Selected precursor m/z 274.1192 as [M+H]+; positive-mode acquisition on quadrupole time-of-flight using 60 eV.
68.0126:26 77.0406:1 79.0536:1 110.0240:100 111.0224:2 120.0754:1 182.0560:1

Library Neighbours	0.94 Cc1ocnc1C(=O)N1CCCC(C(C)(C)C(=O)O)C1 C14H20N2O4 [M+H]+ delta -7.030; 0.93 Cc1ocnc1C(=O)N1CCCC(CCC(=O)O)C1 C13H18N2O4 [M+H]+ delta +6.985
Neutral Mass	273.1113
Formula	C14H15N3O3
Precursor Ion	C14H16N3O3+
Smiles	CNC(=O)C(NC(=O)c1ncoc1C)c1ccccc1
